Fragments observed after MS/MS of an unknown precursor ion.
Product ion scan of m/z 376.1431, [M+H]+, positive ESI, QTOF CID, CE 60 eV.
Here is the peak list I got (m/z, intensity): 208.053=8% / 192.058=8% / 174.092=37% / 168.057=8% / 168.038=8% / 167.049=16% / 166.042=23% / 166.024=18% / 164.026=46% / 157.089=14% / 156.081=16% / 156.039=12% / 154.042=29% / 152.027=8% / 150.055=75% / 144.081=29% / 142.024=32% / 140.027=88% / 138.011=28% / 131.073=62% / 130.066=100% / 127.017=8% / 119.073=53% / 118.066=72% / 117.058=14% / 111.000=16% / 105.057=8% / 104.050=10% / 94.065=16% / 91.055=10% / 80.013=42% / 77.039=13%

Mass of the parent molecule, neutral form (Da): 375.1350
Give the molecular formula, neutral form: C19H22ClN3O3
Calculate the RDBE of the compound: 10
Proposed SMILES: O=C(NCC1CN(c2ccc(Cl)cc2)CCO1)c1onc2c1CCCC2
Identify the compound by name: N-{[4-(4-chlorophenyl)morpholin-2-yl]methyl}-4,5,6,7-tetrahydro-2,1-benzoxazole-3-carboxamide
